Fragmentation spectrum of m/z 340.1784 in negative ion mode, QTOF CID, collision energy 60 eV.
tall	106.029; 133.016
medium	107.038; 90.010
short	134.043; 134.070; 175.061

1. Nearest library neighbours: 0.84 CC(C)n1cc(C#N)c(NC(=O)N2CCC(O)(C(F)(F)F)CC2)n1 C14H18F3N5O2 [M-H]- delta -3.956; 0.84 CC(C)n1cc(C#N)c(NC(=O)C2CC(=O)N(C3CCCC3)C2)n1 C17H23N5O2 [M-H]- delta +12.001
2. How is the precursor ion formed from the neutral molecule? [M-H]-
3. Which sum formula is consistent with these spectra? C18H23N5O2
4. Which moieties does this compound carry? alcohol, nitrile, urea, benzene ring, pyrazole
5. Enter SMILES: Cc1ccc(CN(CCO)C(=O)Nc2nn(C(C)C)cc2C#N)cc1
